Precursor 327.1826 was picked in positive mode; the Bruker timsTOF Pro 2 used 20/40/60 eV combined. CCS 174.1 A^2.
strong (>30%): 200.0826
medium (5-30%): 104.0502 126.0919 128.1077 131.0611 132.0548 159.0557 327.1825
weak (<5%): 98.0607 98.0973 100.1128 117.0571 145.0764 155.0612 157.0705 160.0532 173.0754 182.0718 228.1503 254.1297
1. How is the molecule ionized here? [M+H]+
2. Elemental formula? C18H22N4O2
3. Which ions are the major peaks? 200.0826 C11H10N3O+, 128.1077 C7H14NO+, 126.0919 C7H12NO+
4. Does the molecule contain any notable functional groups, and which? amide; benzene ring; pyrazole
5. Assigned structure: C=C(C)CN(CC)C(=O)C(=O)Nc1ccccc1-n1nccc1C
